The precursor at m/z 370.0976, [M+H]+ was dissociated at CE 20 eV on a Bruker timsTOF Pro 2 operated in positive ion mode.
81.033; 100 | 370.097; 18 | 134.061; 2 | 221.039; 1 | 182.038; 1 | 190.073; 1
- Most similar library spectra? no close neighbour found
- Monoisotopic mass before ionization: 369.0896
- So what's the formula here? C17H15N5O3S
- Which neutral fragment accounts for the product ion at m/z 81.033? C12H11N5O2S
- Structure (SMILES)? COc1ccc(-c2nc(CSc3nncn3Cc3ccco3)no2)cc1
- Annotated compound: 3-[({4-[(furan-2-yl)methyl]-4H-1,2,4-triazol-3-yl}sulfanyl)methyl]-5-(4-methoxyphenyl)-1,2,4-oxadiazole
